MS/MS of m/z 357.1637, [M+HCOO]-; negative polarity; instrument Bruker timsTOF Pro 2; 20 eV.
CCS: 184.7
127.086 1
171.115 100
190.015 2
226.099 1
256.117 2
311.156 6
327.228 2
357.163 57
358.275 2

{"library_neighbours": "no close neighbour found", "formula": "C16H22F2N2O2", "fragments": "311.156 C16H21F2N2O2-; 171.115 C8H15N2O2-", "smiles": "CC1CC(NC(=O)NCCc2ccc(F)c(F)c2)CC(C)O1"}
